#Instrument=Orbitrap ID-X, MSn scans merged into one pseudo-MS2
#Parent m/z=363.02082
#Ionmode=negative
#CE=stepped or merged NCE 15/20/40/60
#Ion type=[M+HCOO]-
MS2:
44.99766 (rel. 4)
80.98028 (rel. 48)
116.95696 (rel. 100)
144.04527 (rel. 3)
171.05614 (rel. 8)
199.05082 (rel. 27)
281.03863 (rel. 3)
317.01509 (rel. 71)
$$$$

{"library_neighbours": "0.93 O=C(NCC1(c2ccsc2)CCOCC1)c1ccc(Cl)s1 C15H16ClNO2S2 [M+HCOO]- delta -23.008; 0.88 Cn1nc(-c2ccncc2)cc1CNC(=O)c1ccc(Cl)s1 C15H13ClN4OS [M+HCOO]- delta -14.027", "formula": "C15H11ClN2O2S", "smiles": "c1(CNC(=O)c2ccc(Cl)s2)cncc(-c2ccoc2)c1"}
